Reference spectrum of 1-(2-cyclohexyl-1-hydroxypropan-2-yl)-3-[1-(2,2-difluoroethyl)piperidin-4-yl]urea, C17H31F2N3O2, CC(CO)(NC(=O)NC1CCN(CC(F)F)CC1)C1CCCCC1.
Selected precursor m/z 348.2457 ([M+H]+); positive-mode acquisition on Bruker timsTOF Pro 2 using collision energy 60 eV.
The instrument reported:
67.054 (40) <C5H7+>
74.041 (22) <C3H5FN+>
79.054 (48) <C6H7+>
81.070 (230) <C6H9+>
82.065 (22) <C5H8N+>
92.031 (160) <C3H4F2N+>
94.047 (160) <C3H6F2N+>
106.048 (21) <C4H6F2N+>
120.063 (379) <C5H8F2N+>
146.079 (55) <C7H10F2N+>
148.094 (999) <C7H12F2N+>
CCS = 183.6
